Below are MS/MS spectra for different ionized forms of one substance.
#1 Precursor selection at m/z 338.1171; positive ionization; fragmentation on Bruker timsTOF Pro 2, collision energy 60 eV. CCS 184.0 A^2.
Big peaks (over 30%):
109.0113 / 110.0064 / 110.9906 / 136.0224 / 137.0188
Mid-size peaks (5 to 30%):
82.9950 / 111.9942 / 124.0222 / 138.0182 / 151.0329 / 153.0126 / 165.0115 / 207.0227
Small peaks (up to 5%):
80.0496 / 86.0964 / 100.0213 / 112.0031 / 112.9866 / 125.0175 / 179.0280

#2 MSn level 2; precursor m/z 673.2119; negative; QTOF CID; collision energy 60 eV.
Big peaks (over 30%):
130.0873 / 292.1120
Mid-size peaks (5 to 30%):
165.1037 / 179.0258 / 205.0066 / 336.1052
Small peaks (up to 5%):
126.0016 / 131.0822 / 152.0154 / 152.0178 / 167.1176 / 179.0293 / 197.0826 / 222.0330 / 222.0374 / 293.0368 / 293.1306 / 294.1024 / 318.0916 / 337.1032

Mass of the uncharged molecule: 337.1098 from 338.1171 as [M+H]+; 337.1096 from 673.2119 as [2M-H]-.
FORMULA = C15H19N3O4S
FRAGMENTS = from the [M+H]+ precursor, 207.0227 C9H7N2O2S+; 165.0115 C7H5N2OS+; 153.0126 C6H5N2OS+; 137.0188 C6H5N2S+; 82.9950 C4H3S+
SMILES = CC(C)(C)C(NC(=O)CCc1nnc(-c2ccsc2)o1)C(=O)O
